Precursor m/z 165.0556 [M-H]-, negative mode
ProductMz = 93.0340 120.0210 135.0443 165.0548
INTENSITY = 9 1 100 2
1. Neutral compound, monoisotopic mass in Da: 166.0630
2. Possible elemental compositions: C7H12F2S (+0.6 ppm), C9H10O3 (-0.7 ppm), C4H11ClN4O (+4.4 ppm)
3. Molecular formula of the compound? C9H10O3
4. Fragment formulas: 93.0340 C6H5O-
5. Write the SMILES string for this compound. c1cc(O)ccc1C(=O)CCO
6. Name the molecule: 3,4'-Dihydroxypropiophenone
7. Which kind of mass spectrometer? Orbitrap ID-X
8. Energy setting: NCE 30
